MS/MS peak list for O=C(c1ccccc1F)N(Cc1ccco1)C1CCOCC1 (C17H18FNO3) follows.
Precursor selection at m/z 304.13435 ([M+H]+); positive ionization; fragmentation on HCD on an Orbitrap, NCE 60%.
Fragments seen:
above 30% of base peak: 81.03360 [C5H5O+]
5-30%: 53.03867 [C4H5+],123.02444 [C7H4FO+]
below 5%: 83.04926 [C5H7O+]
